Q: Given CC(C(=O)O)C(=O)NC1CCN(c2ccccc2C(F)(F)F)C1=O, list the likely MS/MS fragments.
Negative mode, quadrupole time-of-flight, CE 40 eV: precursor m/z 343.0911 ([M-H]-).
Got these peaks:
strong (>30%): 126.056 160.038
medium (5-30%): 98.061 108.046 120.026 138.056 140.032 186.053 196.076 211.053
weak (<5%): 82.067 299.104
CCS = 179.8
